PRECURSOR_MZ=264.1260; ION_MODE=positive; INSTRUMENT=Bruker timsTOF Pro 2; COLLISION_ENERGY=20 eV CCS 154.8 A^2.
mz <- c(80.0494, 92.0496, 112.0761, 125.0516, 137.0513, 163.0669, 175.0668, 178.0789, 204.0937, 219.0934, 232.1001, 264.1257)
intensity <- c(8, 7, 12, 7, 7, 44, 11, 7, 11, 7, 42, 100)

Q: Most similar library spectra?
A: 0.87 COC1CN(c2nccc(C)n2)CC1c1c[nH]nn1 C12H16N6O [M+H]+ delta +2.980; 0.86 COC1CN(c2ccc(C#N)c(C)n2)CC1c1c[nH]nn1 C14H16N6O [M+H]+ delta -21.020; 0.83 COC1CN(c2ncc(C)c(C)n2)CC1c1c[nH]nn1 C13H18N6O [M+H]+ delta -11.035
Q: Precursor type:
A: [M+H]+
Q: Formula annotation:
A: C12H14FN5O
Q: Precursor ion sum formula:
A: C12H15FN5O+
Q: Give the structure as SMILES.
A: COC1CN(c2ncccc2F)CC1c1c[nH]nn1
Q: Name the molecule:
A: 3-fluoro-2-[(3S,4S)-3-methoxy-4-(1H-1,2,3-triazol-4-yl)pyrrolidin-1-yl]pyridine
